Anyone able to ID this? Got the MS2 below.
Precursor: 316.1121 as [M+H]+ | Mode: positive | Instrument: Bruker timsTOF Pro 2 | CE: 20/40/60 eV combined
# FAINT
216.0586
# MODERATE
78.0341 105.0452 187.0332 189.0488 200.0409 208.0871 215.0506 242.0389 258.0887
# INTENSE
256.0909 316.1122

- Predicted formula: C16H17N3O2S
- What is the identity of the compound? 2-methoxy-N-[2-(thiophen-2-yl)imidazo[1,2-a]pyridin-3-yl]butanamide
- Annotation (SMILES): CCC(OC)C(=O)Nc1c(-c2cccs2)nc2ccccn12
